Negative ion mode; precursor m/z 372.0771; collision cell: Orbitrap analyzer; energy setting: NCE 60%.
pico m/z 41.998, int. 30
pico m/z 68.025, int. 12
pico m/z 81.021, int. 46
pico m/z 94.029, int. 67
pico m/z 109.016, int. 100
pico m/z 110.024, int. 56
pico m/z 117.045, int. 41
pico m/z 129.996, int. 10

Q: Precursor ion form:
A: [M-H]-
Q: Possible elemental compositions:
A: C16H15N5O4S (-0.3 ppm), C21H15ClF3N (-0.4 ppm), C9H9F6N9O (+2.5 ppm); 71 CHNOPSFCl formulas within 5 ppm
Q: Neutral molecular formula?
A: C16H15N5O4S
Q: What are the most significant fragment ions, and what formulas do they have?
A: 94.029 C5H4NO-; 68.025 C2H2N3-; 41.998 CNO-
Q: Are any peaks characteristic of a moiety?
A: 41.998 = cyanate
Q: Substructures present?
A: amide, sulfonamide, benzene ring, pyridine
Q: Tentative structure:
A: CCOc1ncccc1S(=O)(=O)NC(=O)c1ccc(-n2cnnc2)cc1
